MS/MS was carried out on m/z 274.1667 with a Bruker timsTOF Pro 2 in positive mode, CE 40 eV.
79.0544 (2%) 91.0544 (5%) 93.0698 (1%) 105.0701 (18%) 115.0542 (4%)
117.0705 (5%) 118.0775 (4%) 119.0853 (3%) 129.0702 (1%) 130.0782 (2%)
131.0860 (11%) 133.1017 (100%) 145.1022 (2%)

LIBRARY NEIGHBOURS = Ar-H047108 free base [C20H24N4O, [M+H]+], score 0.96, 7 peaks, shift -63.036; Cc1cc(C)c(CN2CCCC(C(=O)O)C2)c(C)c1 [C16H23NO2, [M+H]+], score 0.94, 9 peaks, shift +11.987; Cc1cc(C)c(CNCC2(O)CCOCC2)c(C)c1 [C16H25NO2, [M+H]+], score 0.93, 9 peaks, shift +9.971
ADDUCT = [M+H]+
FORMULA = C14H19N5O
PRECURSOR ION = C14H20N5O+
SMILES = Cc1ccc(C(C)NC(=O)Cn2nnnc2C)cc1C
